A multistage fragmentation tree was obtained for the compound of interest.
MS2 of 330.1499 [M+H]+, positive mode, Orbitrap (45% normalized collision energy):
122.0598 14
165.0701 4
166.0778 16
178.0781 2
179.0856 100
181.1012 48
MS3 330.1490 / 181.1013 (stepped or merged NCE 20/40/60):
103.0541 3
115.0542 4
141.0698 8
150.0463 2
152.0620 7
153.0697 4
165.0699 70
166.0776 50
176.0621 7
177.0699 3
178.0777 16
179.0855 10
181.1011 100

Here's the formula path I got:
C22H20NO2+, minus C8H7NO2 gives C14H13+
Question: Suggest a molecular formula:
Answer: C22H19NO2
Question: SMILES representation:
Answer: COc1ccc(NC(=O)C2(C)c3ccccc3-c3ccccc32)cc1
